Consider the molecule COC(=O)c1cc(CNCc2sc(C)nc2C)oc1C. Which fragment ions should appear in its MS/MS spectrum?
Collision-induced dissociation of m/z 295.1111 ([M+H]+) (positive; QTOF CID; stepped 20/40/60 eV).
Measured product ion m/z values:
strong (>30%): 114.038 [C5H8NS+] 263.085 [C13H15N2O2S+] 295.111 [C14H19N2O3S+]
medium (5-30%): 73.011 116.033 121.029 [C7H5O2+] 126.038 [C6H8NS+] 153.055 [C8H9O3+]
weak (<5%): 85.011 93.033 [C6H5O+]
Collision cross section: 159.4
